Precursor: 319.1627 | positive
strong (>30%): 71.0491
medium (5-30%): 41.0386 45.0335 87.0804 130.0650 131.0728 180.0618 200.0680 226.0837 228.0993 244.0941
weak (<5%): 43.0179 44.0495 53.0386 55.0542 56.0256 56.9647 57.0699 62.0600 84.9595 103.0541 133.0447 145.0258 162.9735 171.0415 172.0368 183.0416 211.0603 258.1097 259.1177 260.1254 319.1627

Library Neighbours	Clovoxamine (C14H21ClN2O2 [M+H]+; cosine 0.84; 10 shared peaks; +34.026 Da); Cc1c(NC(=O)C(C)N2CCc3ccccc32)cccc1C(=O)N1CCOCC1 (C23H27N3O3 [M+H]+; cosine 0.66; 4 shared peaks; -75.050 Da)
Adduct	[M+H]+
Neutral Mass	318.1555
Candidate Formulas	C15H21F3N2O2 (-0.3 ppm), C13H18N8O2 (+0.5 ppm), C16H25F2O2P (-1.9 ppm), C12H22F4N2O3 (-3.9 ppm); 17 CHNOPSFCl formulas within 5 ppm
Formula	C15H21F3N2O2
Fragments	244.0941 C12H13F3NO+; 228.0993 C12H13F3N+; 226.0837 C12H11F3N+; 200.0680 C10H9F3N+; 87.0804 C5H11O+; 71.0491 C4H7O+; 45.0335 C2H5O+; 41.0386 C3H5+
Class	Benzenoids > Benzene and substituted derivatives > Trifluoromethylbenzenes
Groups	methoxy, primary amine, benzene ring, trifluoromethyl
Smiles	COCCCCC(=NOCCN)c1ccc(C(F)(F)F)cc1
Name	fluvoxamine
Instrument	Orbitrap ID-X, MSn scans merged into one pseudo-MS2
Collision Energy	NCE 15/20/30/40/60 merged
